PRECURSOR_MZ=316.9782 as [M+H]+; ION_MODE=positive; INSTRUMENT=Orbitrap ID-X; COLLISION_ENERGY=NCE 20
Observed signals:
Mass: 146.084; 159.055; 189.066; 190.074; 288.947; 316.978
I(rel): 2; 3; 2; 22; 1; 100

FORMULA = C10H9IN2O2
FRAGMENTS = 190.074 C10H10N2O2+
NEUTRAL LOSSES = I (an iodine radical) to 190.074
SMILES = COC(=O)c1ccc2c(I)n(C)nc2c1
